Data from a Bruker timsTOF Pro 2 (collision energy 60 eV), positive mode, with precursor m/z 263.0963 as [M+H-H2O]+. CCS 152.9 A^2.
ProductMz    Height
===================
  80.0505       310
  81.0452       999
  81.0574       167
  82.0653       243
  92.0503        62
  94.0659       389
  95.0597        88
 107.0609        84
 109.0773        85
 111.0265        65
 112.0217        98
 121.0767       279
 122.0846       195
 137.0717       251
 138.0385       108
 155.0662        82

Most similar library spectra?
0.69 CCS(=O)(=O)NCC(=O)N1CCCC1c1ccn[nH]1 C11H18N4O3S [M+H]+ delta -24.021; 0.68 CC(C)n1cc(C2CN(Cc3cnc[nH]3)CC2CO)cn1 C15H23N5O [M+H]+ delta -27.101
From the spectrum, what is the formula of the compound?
C12H16N4O2S
Precursor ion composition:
C12H15N4OS+
Fragment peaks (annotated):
137.0717 C7H9N2O+, 122.0846 C7H10N2+, 121.0767 C7H9N2+, 94.0659 C6H8N+, 82.0653 C5H8N+, 81.0574 C5H7N+, 81.0452 C4H5N2+, 80.0505 C5H6N+
Q: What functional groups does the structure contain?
amide; lactam; thioether; pyrazole
Identify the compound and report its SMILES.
CC12CCC(=O)N1C(C(=O)NCc1cc[nH]n1)CS2
